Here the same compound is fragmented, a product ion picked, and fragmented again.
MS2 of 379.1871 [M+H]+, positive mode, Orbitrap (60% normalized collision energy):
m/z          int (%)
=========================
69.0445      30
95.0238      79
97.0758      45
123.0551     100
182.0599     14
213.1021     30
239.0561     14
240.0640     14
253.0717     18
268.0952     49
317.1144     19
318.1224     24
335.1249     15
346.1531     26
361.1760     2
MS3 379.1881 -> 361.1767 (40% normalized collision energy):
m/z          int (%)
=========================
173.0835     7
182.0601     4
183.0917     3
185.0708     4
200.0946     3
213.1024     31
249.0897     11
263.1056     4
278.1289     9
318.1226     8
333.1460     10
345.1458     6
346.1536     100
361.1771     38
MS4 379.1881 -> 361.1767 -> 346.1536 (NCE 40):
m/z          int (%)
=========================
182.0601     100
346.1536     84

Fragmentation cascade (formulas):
C20H23N6O2+ -(H2O)-> C20H21N6O+ -(CH3)-> C19H18N6O+
Neutral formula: C20H22N6O2
SMILES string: CCn1nccc1C(=O)Nc1cc(-c2cc3c(OC)cccc3n2CC)[nH]n1
